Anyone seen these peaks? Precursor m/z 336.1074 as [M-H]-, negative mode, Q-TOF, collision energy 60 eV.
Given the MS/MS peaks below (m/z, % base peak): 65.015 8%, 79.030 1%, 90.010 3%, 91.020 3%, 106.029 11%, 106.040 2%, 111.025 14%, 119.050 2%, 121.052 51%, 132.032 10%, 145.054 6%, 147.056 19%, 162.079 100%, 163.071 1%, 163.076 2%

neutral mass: 337.1150
fragments: 111.025 C6H4FO-
formula: C15H14F3N5O
smiles: Cc1nc(NCc2c(F)cccc2OC(F)F)c2cnn(C)c2n1
name: N-{[2-(difluoromethoxy)-6-fluorophenyl]methyl}-1,6-dimethyl-1H-pyrazolo[3,4-d]pyrimidin-4-amine
